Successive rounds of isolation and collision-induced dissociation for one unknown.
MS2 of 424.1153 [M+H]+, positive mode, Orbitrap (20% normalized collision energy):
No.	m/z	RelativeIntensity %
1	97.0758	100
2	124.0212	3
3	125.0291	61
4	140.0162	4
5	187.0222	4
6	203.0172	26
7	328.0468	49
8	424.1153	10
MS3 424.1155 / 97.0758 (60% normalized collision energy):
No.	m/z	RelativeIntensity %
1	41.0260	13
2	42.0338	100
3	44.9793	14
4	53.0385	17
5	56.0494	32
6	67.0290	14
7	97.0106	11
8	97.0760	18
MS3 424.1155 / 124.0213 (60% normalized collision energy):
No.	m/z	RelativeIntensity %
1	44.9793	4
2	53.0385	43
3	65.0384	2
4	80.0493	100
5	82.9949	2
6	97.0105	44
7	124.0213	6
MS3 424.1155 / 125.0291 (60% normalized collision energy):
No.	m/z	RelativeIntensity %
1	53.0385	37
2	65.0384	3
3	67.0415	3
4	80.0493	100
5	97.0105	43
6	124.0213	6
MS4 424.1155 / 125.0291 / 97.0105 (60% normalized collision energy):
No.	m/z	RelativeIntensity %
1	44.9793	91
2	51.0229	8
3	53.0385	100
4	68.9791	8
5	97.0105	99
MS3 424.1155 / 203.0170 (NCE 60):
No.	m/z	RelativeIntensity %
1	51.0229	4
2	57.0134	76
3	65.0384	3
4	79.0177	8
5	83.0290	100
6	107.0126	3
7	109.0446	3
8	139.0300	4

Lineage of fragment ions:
C19H23FN3O3S2+, minus C14H14FNO3S2 gives C5H9N2+
C19H23FN3O3S2+, minus C13H17FN2O3S gives C6H6NS+
C19H23FN3O3S2+, minus C13H16FN2O3S gives C6H7NS+, minus CH2N gives C5H5S+
C19H23FN3O3S2+, minus C11H15N3S gives C8H8FO3S+
Top-ranked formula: C19H22FN3O3S2. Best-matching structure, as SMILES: CCOc1ccc(S(=O)(=O)NCC(c2ccsc2)n2nc(C)cc2C)cc1F.
